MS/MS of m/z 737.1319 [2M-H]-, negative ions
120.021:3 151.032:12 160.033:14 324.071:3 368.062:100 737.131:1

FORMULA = C16H14ClF2N3O3
FRAGMENTS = 368.062 C16H13ClF2N3O3-; 160.033 C5H4F2N3O-
SMILES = O=C(O)C1CN(C(=O)c2cnn(C(F)F)c2)CC1c1ccc(Cl)cc1
INSTRUMENT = Bruker timsTOF Pro 2
COLLISION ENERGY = stepped 20/40/60 eV
CCS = 258.2
